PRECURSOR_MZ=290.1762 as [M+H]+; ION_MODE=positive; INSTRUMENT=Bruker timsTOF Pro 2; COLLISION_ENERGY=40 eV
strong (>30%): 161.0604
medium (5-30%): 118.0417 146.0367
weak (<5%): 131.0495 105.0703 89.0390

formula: C17H23NO3
precursor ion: C17H24NO3+
fragments: 161.0604 C10H9O2+, 146.0367 C9H6O2+, 118.0417 C8H6O+
groups: methoxy, tertiary amine, benzene ring, piperidine, furan
smiles: CCOC1CCN(Cc2cc3cc(OC)ccc3o2)CC1
